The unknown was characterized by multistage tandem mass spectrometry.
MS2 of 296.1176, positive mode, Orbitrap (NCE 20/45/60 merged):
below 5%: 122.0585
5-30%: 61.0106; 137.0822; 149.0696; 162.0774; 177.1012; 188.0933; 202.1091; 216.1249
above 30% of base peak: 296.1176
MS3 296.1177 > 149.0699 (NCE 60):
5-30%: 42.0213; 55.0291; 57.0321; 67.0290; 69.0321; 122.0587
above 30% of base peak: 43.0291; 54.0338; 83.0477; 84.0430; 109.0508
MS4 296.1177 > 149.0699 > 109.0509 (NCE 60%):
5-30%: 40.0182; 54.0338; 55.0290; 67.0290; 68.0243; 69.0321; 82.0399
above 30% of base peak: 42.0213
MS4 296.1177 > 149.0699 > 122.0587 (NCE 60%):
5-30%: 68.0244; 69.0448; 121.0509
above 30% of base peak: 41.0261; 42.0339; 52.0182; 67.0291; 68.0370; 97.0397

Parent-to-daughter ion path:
C12H18N5O2S+ -(C6H11O2S)-> C6H7N5+ -(C2H2N)-> C4H5N4+
C12H18N5O2S+ -(C6H11O2S)-> C6H7N5+ -(CHN)-> C5H6N4+
{"adduct": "[M+H]+", "formula": "C12H17N5O2S", "smiles": "CCCc1cc(N2CC(S(C)(=O)=O)C2)n2ncnc2n1"}
